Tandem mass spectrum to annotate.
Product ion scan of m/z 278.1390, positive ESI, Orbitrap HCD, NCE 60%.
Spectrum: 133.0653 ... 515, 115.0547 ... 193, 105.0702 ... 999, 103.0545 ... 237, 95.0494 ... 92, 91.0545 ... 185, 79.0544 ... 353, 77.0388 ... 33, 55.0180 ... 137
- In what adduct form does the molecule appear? [M+H]+
- Formula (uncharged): C15H19NO4
- Tentative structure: CCc1ccccc1C(=O)N1CCC(OC)(C(=O)O)C1
